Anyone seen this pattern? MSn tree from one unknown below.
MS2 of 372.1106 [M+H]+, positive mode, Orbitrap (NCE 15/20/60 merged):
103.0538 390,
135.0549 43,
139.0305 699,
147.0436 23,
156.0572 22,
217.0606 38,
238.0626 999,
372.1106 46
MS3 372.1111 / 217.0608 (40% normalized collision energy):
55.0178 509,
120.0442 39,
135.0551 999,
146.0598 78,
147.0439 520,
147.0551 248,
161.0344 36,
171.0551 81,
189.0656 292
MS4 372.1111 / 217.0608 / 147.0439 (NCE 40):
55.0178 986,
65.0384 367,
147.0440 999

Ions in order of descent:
C19H19ClN3O3+, minus C8H10ClN gives C11H9N2O3+
{"formula": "C19H18ClN3O3", "class": "Organoheterocyclic compounds / Benzisoxazoles", "smiles": "O=C(CCC(=O)Nc1noc2ccccc12)NCCc1ccc(Cl)cc1", "name": "N-(1,2-BENZOXAZOL-3-YL)-N'-[2-(4-CHLOROPHENYL)ETHYL]BUTANEDIAMIDE"}
